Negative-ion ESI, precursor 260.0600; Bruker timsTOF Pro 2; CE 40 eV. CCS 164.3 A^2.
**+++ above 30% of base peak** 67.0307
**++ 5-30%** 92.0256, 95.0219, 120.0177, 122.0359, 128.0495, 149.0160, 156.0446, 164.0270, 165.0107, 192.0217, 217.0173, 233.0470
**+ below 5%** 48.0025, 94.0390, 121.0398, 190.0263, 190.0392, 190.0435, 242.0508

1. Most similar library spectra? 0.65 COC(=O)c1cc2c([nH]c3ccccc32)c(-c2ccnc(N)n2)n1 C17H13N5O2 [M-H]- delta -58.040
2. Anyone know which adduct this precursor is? [M-H]-
3. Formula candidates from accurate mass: C13H12ClN3O (+1.5 ppm), C12H17Cl2NO (-5.5 ppm), C8H12ClF4N3 (+6.5 ppm), C6H9ClFN9 (+7.4 ppm), C10H12FNO6 (+9.2 ppm); 27 CHNOPSFCl formulas within 10 ppm
4. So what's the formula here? C13H12ClN3O
5. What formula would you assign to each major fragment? 233.0470 C12H10ClN2O-, 192.0217 C10H7ClNO-, 165.0107 C9H6ClO-, 122.0359 C5H4N3O-, 67.0307 C3H3N2-
6. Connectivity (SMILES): O=C(NC1CC1c1cccc(Cl)c1)c1cc[nH]n1
